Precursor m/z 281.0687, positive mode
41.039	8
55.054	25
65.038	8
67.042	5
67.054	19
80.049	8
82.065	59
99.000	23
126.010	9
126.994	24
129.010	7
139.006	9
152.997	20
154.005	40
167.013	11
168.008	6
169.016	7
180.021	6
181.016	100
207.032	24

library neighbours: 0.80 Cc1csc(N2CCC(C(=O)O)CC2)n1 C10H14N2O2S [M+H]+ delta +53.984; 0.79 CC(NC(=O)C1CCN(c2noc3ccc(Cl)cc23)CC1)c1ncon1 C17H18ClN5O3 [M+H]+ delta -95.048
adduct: [M+H]+
formula: C13H13ClN2O3
fragments: 207.032 C10H8ClN2O+, 181.016 C8H6ClN2O+, 154.005 C7H5ClNO+, 82.065 C5H8N+, 55.054 C4H7+
smiles: O=C(O)C1CCN(c2noc3ccc(Cl)cc23)CC1
instrument: Orbitrap ID-X
collision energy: NCE 60
